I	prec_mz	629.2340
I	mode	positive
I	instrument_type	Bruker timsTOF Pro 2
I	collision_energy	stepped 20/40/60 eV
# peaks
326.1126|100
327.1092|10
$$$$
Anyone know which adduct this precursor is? [2M+Na]+
What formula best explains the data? C15H17N3O4
Equivalents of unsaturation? 9
